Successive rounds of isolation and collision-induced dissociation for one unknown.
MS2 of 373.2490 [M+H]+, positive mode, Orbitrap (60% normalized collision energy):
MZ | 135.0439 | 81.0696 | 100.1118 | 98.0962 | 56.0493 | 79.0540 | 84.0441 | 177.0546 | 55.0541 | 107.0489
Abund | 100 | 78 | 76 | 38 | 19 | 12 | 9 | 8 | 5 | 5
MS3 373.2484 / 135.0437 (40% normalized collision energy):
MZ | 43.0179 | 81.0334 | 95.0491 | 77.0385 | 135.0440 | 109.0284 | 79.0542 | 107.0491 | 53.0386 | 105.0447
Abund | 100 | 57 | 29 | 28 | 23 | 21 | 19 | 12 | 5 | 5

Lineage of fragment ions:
C22H33N2O3+, minus C14H26N2O gives C8H7O2+
Q: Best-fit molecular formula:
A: C22H32N2O3
Q: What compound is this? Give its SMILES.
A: CC1CCN(C2CCC(NC(=O)CC3COc4ccccc4O3)CC2)CC1
